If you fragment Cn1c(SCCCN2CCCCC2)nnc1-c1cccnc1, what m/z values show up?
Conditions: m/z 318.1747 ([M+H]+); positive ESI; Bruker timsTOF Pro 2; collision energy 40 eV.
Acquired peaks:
98.097 (82, C6H12N+), 126.129 (100, C8H16N+), 132.056 (6), 158.101 (6, C8H16NS+), 205.055 (4, C9H9N4S+), 233.086 (16, C11H13N4S+)
Collision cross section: 178.0
